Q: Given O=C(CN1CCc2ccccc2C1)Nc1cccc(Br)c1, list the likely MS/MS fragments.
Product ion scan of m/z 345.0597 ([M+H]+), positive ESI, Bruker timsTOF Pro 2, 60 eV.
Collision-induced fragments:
146.097 100 C10H12N+
117.070 69 C9H9+
131.073 43 C9H9N+
105.070 38 C8H9+
119.086 36 C9H11+
91.054 31 C7H7+
115.055 28 C9H7+
144.081 28 C10H10N+
130.066 25 C9H8N+
183.976 17 C7H7BrN+
105.057 9 C7H7N+
103.056 8 C8H7+
129.070 6 C10H9+
77.039 6 C6H5+
104.050 5 C7H6N+
Ion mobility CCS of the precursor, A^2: 180.1
